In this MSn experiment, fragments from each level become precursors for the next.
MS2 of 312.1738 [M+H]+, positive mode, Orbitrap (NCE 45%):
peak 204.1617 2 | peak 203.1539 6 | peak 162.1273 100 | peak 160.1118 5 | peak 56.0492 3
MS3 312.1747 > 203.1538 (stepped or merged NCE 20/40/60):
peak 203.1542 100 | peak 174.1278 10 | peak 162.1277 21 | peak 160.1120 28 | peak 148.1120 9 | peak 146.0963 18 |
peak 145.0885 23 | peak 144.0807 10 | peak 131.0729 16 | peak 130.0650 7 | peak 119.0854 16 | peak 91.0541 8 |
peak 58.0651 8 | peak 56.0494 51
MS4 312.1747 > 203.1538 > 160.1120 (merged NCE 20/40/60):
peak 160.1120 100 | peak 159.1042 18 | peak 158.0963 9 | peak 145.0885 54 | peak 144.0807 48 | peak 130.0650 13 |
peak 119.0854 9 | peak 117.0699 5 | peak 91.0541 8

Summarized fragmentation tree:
C15H26N3O2S+ -(C2H7NO2S)-> C13H19N2+ -(C2H5N)-> C11H14N+
MolecularFormula: C15H25N3O2S. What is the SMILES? O=S(=O)(N(C)C)N1CCN(c2c(C)cc(C)cc2C)CC1.
